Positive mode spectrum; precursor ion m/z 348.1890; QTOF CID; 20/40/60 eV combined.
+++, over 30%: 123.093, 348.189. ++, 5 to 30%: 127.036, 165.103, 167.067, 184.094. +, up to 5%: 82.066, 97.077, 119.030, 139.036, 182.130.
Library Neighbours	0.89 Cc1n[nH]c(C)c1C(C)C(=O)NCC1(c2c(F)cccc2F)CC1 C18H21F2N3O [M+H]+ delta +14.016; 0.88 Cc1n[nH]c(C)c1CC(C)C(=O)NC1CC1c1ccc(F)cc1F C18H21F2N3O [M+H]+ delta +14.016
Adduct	[M+H]+
Formula	C19H23F2N3O
Fragments	167.067 C10H9F2+; 165.103 C9H13N2O+; 127.036 C7H5F2+
Name	N-{[1-(2,6-difluorophenyl)cyclopropyl]methyl}-3-(3,5-dimethyl-1H-pyrazol-4-yl)butanamide
Smiles	Cc1n[nH]c(C)c1C(C)CC(=O)NCC1(c2c(F)cccc2F)CC1
